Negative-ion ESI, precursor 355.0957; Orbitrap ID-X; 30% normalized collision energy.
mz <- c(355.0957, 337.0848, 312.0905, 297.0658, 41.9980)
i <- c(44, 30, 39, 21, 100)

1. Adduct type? [M-H]-
2. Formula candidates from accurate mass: C18H17ClN4O2 (-2.9 ppm), C9H19ClFN8O2P (-3.2 ppm), C21H18F2OS (-4.7 ppm); 58 CHNOPSFCl formulas within 5 ppm
3. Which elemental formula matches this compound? C18H17ClN4O2
4. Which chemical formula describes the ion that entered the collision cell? C18H16ClN4O2-
5. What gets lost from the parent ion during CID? H2O (water) to 337.0848; CHNO (isocyanic acid) to 312.0905
6. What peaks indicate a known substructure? 41.9980 = cyanate
7. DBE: 12
8. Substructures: amide; methoxy; benzene ring; pyridine; aryl chloride
9. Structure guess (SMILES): c1(NC(C)c2ccccn2)c(C(N)=O)cnc2cc(Cl)c(OC)cc12
10. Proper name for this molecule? (R)-7-chloro-6-methoxy-4-((1-(pyridin-2-yl)ethyl)amino)quinoline-3-carboxamide
